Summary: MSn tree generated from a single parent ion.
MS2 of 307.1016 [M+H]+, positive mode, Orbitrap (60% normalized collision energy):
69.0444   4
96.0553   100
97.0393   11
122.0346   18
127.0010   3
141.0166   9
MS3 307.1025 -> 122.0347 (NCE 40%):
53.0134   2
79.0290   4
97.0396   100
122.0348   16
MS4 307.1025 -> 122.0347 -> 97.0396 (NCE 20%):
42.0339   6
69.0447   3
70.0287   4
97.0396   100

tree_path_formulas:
C14H16FN4OS+ -(C9H12FNS)-> C5H4N3O+
FORMULA	C14H15FN4OS
SMILES	O=C(NCCCSc1ccc(F)cc1)Nc1ncccn1
